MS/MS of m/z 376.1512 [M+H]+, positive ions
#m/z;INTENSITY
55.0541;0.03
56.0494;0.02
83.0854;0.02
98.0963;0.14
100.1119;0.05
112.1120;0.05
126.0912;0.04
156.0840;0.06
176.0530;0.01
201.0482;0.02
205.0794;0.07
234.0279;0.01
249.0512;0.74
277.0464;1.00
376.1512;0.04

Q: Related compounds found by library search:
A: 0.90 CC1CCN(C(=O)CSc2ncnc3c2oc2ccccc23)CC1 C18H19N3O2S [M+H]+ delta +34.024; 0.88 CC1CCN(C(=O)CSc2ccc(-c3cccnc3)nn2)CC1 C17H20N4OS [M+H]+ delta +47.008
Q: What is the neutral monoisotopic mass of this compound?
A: 375.1439
Q: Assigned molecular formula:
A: C19H25N3OS2
Q: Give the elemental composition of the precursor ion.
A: C19H26N3OS2+
Q: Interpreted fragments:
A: 277.0464 C13H13N2OS2+; 249.0512 C12H13N2S2+; 205.0794 C11H13N2S+; 156.0840 C8H14NS+; 98.0963 C6H12N+
Q: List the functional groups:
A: amide; thioether; piperidine; thiophene; pyrimidine
Q: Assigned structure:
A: CC1CCN(C(=O)CSc2ncnc3sc4c(c23)CCC(C)C4)CC1
Q: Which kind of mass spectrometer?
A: Orbitrap ID-X
Q: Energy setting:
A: NCE 45
